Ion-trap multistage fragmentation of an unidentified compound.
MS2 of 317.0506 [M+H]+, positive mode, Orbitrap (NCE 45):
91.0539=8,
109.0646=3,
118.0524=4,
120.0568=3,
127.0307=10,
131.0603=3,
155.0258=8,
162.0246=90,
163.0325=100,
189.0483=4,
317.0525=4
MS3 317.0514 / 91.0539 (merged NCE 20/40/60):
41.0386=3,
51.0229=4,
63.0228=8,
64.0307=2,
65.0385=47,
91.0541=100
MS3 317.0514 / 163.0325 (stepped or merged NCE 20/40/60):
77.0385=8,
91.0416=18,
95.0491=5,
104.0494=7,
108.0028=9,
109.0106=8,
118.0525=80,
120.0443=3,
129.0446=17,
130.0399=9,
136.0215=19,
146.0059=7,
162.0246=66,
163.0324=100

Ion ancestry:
C16H14ClN2OS+, minus C9H7ClN2OS gives C7H7+
C16H14ClN2OS+, minus C8H7ClO gives C8H7N2S+
Question: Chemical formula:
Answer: C16H13ClN2OS
Question: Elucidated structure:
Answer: Clc1ccc(OCCSc2ncnc3ccccc23)cc1
